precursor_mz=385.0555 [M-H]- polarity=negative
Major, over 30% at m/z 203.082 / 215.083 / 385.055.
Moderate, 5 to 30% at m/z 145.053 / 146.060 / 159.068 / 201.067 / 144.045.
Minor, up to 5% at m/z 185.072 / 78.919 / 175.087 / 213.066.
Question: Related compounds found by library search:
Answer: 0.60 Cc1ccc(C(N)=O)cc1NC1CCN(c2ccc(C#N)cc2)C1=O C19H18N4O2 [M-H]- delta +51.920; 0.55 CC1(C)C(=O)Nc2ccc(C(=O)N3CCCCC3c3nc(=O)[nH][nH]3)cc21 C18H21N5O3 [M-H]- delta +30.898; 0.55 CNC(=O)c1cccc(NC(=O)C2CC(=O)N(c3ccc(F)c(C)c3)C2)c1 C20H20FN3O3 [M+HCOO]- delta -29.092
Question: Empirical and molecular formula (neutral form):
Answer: C19H19BrN2O2
Question: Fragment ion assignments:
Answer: 215.083 C12H11N2O2-; 203.082 C11H11N2O2-; 201.067 C11H9N2O2-; 185.072 C11H9N2O-; 159.068 C10H9NO-; 146.060 C9H8NO-; 145.053 C9H7NO-; 144.045 C9H6NO-
Question: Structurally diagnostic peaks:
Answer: 78.919 = bromide
Question: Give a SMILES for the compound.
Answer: CN(CCc1ccc(Br)cc1)C(=O)c1ccc2c(c1)CCC(=O)N2
Question: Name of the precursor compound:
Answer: N-[2-(4-bromophenyl)ethyl]-N-methyl-2-oxo-1,2,3,4-tetrahydroquinoline-6-carboxamide
Question: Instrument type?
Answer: Bruker timsTOF Pro 2
Question: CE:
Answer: 40 eV
Question: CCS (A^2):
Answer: 193.3
